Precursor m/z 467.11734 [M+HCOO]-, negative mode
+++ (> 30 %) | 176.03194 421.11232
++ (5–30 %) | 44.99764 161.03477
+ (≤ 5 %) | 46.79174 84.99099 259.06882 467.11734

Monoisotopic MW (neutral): 422.1202. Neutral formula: C19H17F3N4O4. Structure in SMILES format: O=C(NCCCn1nc(-c2ccco2)ccc1=O)Nc1ccc(OC(F)(F)F)cc1. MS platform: Orbitrap ID-X. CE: 15% (normalized).
